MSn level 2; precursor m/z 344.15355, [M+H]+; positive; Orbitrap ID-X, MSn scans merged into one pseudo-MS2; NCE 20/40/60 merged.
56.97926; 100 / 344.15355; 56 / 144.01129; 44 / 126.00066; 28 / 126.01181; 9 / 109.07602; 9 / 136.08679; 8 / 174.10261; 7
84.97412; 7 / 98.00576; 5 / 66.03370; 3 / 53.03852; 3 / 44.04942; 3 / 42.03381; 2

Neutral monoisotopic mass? 343.1467
Q: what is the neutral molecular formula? C17H21N5OS
What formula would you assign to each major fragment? 174.10261 C10H12N3+; 136.08679 C7H10N3+; 126.00066 C5H4NOS+; 109.07602 C6H9N2+; 98.00576 C4H4NS+
Identify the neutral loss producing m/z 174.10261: C7H10N2OS
Structure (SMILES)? Cc1nc(C(=O)N2CC3CN(c4ncnc(C)c4C)CC3C2)cs1
Proposed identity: 4,5-dimethyl-6-[5-(2-methyl-1,3-thiazole-4-carbonyl)-octahydropyrrolo[3,4-c]pyrrol-2-yl]pyrimidine
